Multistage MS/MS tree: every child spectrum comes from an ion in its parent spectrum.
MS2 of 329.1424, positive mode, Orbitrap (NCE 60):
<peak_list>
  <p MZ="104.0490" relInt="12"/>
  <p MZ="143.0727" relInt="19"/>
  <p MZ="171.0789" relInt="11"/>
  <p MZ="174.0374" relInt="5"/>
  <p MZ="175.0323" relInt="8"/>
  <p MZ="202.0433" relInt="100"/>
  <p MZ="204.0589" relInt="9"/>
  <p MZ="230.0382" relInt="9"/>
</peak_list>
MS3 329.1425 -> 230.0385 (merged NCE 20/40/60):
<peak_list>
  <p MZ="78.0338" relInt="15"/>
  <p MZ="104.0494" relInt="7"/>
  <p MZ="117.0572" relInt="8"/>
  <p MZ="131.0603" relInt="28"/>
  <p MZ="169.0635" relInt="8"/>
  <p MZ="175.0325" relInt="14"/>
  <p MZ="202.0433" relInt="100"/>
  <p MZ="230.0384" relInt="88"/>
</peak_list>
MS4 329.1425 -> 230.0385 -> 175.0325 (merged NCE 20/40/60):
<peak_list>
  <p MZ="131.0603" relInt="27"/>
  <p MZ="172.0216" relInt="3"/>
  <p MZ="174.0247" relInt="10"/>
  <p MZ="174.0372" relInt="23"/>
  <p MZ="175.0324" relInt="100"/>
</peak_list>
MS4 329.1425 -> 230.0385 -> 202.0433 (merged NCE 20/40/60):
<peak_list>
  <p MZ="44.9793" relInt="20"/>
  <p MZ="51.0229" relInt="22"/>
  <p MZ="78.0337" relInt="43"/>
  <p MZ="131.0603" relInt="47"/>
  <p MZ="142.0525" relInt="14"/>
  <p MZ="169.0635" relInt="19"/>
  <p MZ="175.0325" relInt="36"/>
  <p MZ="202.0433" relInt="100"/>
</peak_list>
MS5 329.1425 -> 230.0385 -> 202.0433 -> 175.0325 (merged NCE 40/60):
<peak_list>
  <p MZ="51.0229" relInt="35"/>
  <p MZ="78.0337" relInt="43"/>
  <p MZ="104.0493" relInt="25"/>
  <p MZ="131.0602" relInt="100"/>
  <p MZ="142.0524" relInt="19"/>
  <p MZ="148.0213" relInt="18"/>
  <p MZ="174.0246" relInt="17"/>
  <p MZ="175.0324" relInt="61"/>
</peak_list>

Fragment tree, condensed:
C17H21N4OS+ -(C6H13N)-> C11H8N3OS+ -(C2HNO)-> C9H7N2S+
C17H21N4OS+ -(C6H13N)-> C11H8N3OS+ -(CO)-> C10H8N3S+ -(CHN)-> C9H7N2S+
adduct	[M+H]+
formula	C17H20N4OS
smiles	O=C(CSc1ccc(-c2ccncc2)nn1)NC1CCCCC1
